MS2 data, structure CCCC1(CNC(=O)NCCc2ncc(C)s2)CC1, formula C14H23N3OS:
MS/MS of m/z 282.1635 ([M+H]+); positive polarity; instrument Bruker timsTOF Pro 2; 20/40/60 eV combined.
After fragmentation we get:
73.010(18)  97.101(3)  113.029(7)  114.037(32)  114.128(5)  126.037(59)  143.064(35)  157.135(3)  169.044(100)  171.040(5)  282.163(4)
Ion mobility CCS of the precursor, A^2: 171.4
